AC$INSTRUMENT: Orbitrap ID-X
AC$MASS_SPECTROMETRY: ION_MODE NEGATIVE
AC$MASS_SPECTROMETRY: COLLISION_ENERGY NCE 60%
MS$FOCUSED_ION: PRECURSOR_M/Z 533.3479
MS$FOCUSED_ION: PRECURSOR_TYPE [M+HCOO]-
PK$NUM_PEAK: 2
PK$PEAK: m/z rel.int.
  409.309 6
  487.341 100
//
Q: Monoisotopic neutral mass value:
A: 488.3502
Q: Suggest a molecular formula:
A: C30H48O5
Q: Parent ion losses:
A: CH2O2 (formic acid from the adduct) to 487.341
Q: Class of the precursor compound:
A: Prenol lipids / Triterpenoids
Q: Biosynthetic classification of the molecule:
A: Terpenoids; Triterpenoids
Q: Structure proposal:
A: C1=C2C3C(C)C(C)CCC3(C(=O)O)CCC2(C)C2(C)CCC3C(C)(CO)C(O)C(O)CC3(C)C2C1
Q: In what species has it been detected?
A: Centella asiatica, Shorea robusta, Actinidia chinensis, Terminalia catappa and others
